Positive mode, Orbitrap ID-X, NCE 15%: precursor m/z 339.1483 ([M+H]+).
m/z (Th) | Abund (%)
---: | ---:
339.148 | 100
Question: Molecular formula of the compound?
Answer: C15H22N4O3S
Question: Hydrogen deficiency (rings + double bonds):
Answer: 7
Question: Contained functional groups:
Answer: sulfonamide, piperidine
Question: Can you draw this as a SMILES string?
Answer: Cc1nnc(-c2c(C)[nH]c(C)c2S(=O)(=O)N2CCCC(C)C2)o1
